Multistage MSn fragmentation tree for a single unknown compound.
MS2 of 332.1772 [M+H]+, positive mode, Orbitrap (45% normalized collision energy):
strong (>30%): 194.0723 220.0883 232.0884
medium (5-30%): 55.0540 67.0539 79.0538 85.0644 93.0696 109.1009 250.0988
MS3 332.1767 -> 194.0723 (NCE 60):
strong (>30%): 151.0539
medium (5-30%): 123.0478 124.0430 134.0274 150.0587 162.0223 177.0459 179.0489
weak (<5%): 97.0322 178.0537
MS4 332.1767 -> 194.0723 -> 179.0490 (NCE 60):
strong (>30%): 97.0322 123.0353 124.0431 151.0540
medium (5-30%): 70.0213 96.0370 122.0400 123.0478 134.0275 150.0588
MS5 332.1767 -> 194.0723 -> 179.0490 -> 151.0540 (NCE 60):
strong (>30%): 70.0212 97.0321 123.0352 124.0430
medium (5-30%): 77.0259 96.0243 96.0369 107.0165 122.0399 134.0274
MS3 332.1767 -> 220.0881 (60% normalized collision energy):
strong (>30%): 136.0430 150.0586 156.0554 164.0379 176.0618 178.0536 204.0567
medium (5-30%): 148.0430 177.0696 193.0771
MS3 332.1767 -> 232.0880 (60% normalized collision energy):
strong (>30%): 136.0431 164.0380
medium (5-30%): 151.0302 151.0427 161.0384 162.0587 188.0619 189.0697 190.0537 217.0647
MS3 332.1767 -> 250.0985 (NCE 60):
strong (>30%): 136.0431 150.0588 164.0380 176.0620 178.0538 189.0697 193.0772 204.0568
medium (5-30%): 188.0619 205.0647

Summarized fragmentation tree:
C18H23FN3O2+ -(C9H14O)-> C9H9FN3O+ -(CH3)-> C8H6FN3O+ -(CO)-> C7H6FN3+
C18H23FN3O2+ -(C7H12O)-> C11H11FN3O+
C18H23FN3O2+ -(C6H12O)-> C12H11FN3O+
C18H23FN3O2+ -(C6H10)-> C12H13FN3O2+
Formula: C18H22FN3O2. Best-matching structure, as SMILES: c12ccc(OC)c(F)c1ncnc2NC1CCOC2(CCCC2)C1.
